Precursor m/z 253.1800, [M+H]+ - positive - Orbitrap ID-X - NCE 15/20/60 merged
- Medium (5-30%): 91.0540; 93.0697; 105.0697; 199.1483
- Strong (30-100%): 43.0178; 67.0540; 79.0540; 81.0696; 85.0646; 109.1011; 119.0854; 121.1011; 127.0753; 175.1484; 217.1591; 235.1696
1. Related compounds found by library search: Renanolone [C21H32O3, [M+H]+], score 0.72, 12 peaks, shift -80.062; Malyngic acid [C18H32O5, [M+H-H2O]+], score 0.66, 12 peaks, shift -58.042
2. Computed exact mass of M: 252.1725
3. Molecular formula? C15H24O3
4. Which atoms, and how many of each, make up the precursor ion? C15H25O3+
5. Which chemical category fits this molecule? Fatty acids and conjugates
6. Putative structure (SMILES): C=C(C=CC(CCC(=O)O)C(C)C)CCC(C)=O
